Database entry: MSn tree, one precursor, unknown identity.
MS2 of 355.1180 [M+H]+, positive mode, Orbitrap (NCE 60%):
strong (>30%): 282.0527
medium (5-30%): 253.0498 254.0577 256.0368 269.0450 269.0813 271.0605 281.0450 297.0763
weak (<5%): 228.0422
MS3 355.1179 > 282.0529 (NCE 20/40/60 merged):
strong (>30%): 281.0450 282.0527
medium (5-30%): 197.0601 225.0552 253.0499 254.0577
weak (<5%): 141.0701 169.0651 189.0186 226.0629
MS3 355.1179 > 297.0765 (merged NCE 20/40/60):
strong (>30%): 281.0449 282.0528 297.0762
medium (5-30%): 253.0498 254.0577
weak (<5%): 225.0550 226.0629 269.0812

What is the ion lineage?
C20H19O6+ -(C4H9O)-> C16H10O5+
C20H19O6+ -(C3H6O)-> C17H13O5+
- Elemental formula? C20H18O6
- Chemotaxonomic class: Benzopyrans / 1-benzopyrans
- 2D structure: COc1cccc2oc3cc4c(c(O)c3c(=O)c12)C1CCCC(C)(O4)O1
- Can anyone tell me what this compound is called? Chaetoxanthone B
